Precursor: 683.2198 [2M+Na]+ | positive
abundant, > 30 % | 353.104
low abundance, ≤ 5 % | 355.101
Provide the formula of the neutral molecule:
C16H18N4O2S
Instrument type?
Bruker timsTOF Pro 2
Collision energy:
60 eV
Collision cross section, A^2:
245.5
